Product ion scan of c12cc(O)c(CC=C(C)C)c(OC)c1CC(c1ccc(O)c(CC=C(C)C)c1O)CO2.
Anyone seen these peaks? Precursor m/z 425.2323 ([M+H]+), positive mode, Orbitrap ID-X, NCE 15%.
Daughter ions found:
425.2332 410 C26H33O5+
369.1696 999 C22H25O5+
357.1694 379 C21H25O5+
313.1072 185 C18H17O5+
301.1077 246 C17H17O5+
299.0912 69 C17H15O5+
221.1173 483 C13H17O3+
191.1064 465 C12H15O2+
189.0912 80 C12H13O2+
167.0701 148 C9H11O3+
165.0548 34 C9H9O3+
153.0543 169 C8H9O3+
69.0696 61 C5H9+
